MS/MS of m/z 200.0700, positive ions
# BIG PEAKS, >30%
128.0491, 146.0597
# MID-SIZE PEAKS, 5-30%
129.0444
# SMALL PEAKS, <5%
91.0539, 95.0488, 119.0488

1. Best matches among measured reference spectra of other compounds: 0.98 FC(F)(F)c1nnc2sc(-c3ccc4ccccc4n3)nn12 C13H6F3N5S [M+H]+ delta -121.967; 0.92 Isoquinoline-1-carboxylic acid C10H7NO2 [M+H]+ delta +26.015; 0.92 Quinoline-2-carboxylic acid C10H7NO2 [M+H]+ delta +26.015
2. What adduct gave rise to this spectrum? [M+H-H2O]+
3. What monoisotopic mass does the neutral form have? 217.0739
4. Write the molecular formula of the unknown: C12H11NO3
5. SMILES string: CC(C(=O)O)n1ccc2ccccc2c1=O
6. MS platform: Orbitrap ID-X
7. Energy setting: NCE 60%
